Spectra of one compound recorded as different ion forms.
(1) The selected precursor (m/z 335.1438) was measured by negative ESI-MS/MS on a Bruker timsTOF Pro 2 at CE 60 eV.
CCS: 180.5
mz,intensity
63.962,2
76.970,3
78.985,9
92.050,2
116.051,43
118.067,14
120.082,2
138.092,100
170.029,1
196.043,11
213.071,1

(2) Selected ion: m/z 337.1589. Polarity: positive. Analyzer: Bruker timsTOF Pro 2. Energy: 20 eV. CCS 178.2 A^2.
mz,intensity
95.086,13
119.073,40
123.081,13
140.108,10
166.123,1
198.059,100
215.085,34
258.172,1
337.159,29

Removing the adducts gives 336.1511 from 335.1438 as [M-H]-; 336.1516 from 337.1589 as [M+H]+.
1. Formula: C17H24N2O3S
2. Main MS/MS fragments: from the [M+H]+ precursor, 198.059 C9H12NO2S+, 140.108 C8H14NO+, 123.081 C8H11O+, 119.073 C8H9N+, 95.086 C7H11+
3. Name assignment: N-[1-(2-methanesulfonamidophenyl)ethyl]bicyclo[2.2.1]heptane-2-carboxamide
4. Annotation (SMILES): CC(NC(=O)C1CC2CCC1C2)c1ccccc1NS(C)(=O)=O
